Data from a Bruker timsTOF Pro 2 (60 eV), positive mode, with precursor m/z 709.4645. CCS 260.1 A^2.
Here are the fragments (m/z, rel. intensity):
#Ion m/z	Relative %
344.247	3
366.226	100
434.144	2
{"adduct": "[2M+Na]+", "neutral_mass": "343.2372", "formula": "C19H29N5O", "precursor_ion": "C38H58N10NaO2+", "rdbe": "8"}
